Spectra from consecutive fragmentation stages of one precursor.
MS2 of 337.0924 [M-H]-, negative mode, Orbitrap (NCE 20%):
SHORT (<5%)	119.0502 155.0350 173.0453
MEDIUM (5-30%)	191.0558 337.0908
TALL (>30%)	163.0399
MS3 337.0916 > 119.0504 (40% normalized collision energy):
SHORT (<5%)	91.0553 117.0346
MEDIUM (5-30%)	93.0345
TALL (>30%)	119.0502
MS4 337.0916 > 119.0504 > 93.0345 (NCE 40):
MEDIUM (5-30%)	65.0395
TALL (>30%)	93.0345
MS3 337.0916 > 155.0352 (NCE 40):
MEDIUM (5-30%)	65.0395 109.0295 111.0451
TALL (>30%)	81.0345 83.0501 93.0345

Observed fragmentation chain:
C16H17O8- -(C8H10O7)-> C8H7O- -(C2H2)-> C6H5O-
C16H17O8- -(C9H10O4)-> C7H7O4-
Formula	C16H18O8
Class	Organic oxygen compounds > Organooxygen compounds > Alcohols and polyols
Np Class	Shikimates and Phenylpropanoids; Phenylpropanoids (C6-C3); Cinnamic acids and derivatives
Smiles	O=C(C=Cc1ccc(O)cc1)OC1CC(O)(C(=O)O)CC(O)C1O
Name	3-p-coumaroylquinic acid
Reported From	Prunus avium, Hypericum perforatum, Prunus domestica and others
